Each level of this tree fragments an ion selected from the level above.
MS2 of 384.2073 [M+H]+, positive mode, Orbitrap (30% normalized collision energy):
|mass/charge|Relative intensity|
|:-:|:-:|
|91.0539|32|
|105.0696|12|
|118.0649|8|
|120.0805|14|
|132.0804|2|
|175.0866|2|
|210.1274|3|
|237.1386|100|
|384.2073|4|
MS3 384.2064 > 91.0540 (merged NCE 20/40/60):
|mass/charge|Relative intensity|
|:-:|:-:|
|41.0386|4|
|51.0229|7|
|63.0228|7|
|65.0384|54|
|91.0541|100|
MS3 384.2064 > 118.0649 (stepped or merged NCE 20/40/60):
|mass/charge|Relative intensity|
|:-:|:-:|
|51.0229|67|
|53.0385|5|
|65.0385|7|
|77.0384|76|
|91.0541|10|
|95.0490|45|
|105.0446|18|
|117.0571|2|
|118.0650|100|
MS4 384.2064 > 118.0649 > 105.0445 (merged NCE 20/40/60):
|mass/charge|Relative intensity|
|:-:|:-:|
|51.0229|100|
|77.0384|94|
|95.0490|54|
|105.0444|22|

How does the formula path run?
C25H26N3O+ -(C18H19N3O)-> C7H7+
C25H26N3O+ -(C17H18N2O)-> C8H8N+
{"formula": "C25H25N3O", "smiles": "CC(=NN1C(=O)CN(Cc2ccccc2)C1c1ccc(C)cc1)c1ccccc1"}
